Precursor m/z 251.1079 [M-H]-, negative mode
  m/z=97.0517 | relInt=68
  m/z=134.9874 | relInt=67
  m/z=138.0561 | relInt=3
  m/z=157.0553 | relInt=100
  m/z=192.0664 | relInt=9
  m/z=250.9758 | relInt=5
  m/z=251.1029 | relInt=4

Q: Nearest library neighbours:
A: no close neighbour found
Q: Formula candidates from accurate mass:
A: C8H18FN4O2P (+0.1 ppm), C17H16O2 (+0.6 ppm), C10H16N6S (-2.1 ppm), C14H17FO3 (-4.0 ppm); 10 CHNOPSFCl formulas within 5 ppm
Q: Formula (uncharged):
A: C10H16N6S
Q: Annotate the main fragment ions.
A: 157.0553 C5H9N4S-, 97.0517 C3H5N4-
Q: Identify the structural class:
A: Organoheterocyclic compounds > Azoles > Imidazoles
Q: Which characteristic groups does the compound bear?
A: nitrile, guanidine, thioether, imidazole
Q: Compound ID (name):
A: cimetidine
Q: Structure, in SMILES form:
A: CN=C(NC#N)NCCSCc1nc[nH]c1C
Q: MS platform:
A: Orbitrap ID-X
Q: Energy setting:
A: NCE 15%
